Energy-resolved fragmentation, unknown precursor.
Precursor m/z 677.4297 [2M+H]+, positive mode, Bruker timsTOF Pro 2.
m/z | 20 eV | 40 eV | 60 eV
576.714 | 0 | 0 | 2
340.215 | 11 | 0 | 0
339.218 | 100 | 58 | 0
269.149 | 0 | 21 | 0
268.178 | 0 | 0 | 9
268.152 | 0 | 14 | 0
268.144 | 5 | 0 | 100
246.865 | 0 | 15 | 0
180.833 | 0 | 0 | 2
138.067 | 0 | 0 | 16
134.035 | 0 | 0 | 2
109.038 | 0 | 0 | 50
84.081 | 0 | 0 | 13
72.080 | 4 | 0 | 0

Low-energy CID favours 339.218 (C20H27N4O+), whereas high-energy CID favours 268.144 (C16H18N3O+).
Q: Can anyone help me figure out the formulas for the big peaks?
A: 339.218 C20H27N4O+, 268.144 C16H18N3O+, 138.067 C6H8N3O+, 109.038 C5H5N2O+, 84.081 C5H10N+
Q: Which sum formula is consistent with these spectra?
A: C20H26N4O
Q: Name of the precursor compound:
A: 1-(5-methyl-1H-pyrazole-4-carbonyl)-4-phenyl-4-(pyrrolidin-1-yl)piperidine
Q: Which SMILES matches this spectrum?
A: Cc1[nH]ncc1C(=O)N1CCC(c2ccccc2)(N2CCCC2)CC1
